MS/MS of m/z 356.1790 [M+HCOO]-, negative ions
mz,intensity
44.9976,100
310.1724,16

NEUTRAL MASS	311.1809
CANDIDATE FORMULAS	C16H23F2N3O (-0.4 ppm), C19H22FN3 (+3.3 ppm), C11H21N9O2 (-3.3 ppm), C12H30N3O2PS (+3.7 ppm); 10 CHNOPSFCl formulas within 5 ppm
FORMULA	C16H23F2N3O
FRAGMENTS	310.1724 C16H22F2N3O-
SMILES	Cc1cc(C(F)F)nn1CC(=O)NC(C)C1CC2CCC1C2
NAME	Acetamide, N-(1-bicyclo[2.2.1]hept-2-ylethyl)-2-(3-difluoromethyl-5-methylpyrazol-1-yl)-
INSTRUMENT	Orbitrap ID-X
COLLISION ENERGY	NCE 15
